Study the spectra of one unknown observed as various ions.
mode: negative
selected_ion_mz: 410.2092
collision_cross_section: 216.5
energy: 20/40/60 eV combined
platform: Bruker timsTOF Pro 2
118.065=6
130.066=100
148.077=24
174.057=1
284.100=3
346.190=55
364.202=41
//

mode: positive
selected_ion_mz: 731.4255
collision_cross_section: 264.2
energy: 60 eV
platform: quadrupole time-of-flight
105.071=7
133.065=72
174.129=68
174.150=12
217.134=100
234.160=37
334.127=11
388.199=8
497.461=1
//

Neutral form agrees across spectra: 365.2110 from 410.2092 as [M+HCOO]-; 365.2091 from 731.4255 as [2M+H]+.
1. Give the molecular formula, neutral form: C22H27N3O2
2. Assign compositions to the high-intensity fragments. from the [M+HCOO]- precursor, 364.202 C22H26N3O2-, 346.190 C22H24N3O-, 148.077 C9H10NO-, 130.066 C9H8N-, 118.065 C8H8N-
3. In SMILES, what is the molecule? CC(NC(=O)NC1c2ccccc2CC1O)c1cccc(N2CCCC2)c1
4. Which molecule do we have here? 3-[(1R,2S)-2-hydroxy-2,3-dihydro-1H-inden-1-yl]-1-{1-[3-(pyrrolidin-1-yl)phenyl]ethyl}urea
